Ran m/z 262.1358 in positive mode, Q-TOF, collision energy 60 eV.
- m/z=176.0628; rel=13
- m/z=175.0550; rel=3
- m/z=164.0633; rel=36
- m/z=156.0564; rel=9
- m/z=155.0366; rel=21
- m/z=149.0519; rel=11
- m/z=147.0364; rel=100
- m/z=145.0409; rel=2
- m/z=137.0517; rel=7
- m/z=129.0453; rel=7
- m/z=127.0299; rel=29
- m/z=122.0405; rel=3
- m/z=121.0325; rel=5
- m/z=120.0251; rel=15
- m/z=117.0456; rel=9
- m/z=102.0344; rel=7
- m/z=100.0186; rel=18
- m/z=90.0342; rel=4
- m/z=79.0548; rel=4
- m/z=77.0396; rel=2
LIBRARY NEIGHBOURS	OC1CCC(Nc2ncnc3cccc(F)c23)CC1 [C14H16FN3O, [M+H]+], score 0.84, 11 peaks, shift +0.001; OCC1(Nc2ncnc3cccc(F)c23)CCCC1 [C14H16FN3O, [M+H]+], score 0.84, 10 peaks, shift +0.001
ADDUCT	[M+H]+
CANDIDATE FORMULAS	C16H20ClN (+0.4 ppm), C11H17F2N3O2 (-1.4 ppm), C14H16FN3O (+3.0 ppm), C8H18F3N3O3 (-5.8 ppm); 13 CHNOPSFCl formulas within 10 ppm
FORMULA	C14H16FN3O
FRAGMENTS	176.0628 C9H7FN3+, 164.0633 C8H7FN3+, 147.0364 C8H4FN2+
SMILES	Fc1cccc2c(NCC3CCOCC3)ncnc12
NAME	8-fluoro-N-[(oxan-4-yl)methyl]quinazolin-4-amine
